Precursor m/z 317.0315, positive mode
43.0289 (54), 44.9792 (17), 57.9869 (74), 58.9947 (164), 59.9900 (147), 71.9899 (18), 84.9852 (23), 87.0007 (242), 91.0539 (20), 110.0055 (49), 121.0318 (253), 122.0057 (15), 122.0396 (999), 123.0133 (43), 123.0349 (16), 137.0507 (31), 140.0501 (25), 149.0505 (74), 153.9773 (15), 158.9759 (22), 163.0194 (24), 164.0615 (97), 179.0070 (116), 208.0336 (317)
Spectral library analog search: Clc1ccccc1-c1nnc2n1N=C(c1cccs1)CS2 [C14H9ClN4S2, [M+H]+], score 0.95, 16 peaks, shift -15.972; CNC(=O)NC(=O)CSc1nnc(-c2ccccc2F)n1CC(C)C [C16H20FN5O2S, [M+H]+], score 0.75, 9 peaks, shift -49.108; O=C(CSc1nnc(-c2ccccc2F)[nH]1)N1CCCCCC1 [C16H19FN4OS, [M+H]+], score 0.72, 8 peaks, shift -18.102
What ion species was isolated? [M+H]+
Formulas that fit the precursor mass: C10H14F2O5S2 (-2.7 ppm), C14H9FN4S2 (-3.3 ppm), C8H8F4N4O3S (-3.5 ppm); 43 CHNOPSFCl formulas within 5 ppm
Proposed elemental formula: C14H9FN4S2
Fragment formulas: 208.0336 C9H7FN3S+; 179.0070 C8H4FN2S+; 164.0615 C8H7FN3+; 110.0055 C5H4NS+; 57.9869 C2H2S+
Structure, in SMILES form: Fc1ccc(-c2nnc3n2N=C(c2cccs2)CS3)cc1
MS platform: Orbitrap ID-X
Collision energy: NCE 60
